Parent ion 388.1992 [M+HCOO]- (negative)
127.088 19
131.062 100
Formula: C18H25N5O2
Fragments: 131.062 C8H7N2-, 127.088 C6H11N2O-
Smiles: CC(=O)N1CCN(C(=O)NCCCn2c(C)nc3ccccc32)CC1
Instrument: Bruker timsTOF Pro 2
Collision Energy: 60 eV
Ccs: 198.5
